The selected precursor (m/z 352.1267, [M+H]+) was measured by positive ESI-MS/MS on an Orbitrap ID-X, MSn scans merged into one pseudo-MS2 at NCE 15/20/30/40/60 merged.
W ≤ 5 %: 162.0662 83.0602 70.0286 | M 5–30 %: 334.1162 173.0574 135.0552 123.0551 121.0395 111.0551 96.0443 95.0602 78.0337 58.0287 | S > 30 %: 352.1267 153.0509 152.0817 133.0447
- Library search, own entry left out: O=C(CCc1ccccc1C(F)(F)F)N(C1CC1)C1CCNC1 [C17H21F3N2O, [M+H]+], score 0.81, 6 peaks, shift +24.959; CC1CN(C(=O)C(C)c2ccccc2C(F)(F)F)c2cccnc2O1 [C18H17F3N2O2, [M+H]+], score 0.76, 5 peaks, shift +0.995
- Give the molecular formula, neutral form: C17H16F3N3O2
- Identify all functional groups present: amide; benzene ring; pyridine; trifluoromethyl
- SMILES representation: CNC(=O)c1ccc(NC(=O)C(C)c2ccc(C(F)(F)F)cc2)nc1
